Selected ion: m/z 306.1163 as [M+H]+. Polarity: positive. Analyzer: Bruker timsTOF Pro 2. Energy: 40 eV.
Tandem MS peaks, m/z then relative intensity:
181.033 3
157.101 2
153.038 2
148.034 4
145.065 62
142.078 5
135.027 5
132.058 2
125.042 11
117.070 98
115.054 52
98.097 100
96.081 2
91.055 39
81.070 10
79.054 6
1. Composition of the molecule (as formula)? C16H19NO3S
2. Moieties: amide; benzene ring
3. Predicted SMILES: C=CCN(C(=O)C1Cc2cc(C)ccc2S1(=O)=O)C1CC1
